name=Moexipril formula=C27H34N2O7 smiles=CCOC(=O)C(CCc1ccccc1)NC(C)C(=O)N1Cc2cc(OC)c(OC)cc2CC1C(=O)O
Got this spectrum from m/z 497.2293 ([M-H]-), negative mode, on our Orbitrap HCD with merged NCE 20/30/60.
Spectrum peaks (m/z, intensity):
idx,m/z,相対強度 [%],帰属
1,91.055,24,C7H7-
2,161.048,43,C9H7NO2-
3,176.071,100,C10H10NO2-
4,191.058,20,
5,236.092,36,C12H14NO4-
6,248.128,17,C14H18NO3-
7,379.202,38,C23H27N2O3-
8,497.228,50,C27H33N2O7-
